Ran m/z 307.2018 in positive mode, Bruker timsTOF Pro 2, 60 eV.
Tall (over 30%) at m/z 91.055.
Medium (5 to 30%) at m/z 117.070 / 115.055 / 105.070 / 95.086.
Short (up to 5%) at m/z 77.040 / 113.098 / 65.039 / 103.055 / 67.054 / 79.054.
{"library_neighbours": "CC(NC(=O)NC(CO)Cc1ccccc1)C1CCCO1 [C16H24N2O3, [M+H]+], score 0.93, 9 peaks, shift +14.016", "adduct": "[M+H]+", "neutral_mass": "306.1943", "formula": "C17H26N2O3", "fragments": "117.070 C9H9+, 115.055 C9H7+, 105.070 C8H9+, 95.086 C7H11+, 91.055 C7H7+", "groups": "alcohol, urea, benzene ring", "smiles": "CC(NC(=O)NC(CO)Cc1ccccc1)C1CCOCC1"}
